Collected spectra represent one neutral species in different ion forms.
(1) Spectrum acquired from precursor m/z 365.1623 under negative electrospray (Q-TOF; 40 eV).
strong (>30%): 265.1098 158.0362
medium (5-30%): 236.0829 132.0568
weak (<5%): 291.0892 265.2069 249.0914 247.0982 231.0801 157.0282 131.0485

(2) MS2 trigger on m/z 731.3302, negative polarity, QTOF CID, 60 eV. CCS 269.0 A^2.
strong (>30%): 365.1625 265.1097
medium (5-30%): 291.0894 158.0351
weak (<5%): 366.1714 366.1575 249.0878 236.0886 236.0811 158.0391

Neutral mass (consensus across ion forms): 366.1696 from 365.1623 as [M-H]-; 366.1687 from 731.3302 as [2M-H]-
Formula	C20H22N4O3
Fragments	from the [2M-H]- precursor, 365.1625 C20H21N4O3-, 291.0894 C16H11N4O2-, 265.1097 C15H13N4O-, 158.0351 C8H4N3O-
Smiles	CC(C)(C)OC(=O)NCc1ccc(C(=O)Nc2cccc3cn[nH]c23)cc1
Name	tert-butyl N-({4-[(1H-indazol-7-yl)carbamoyl]phenyl}methyl)carbamate
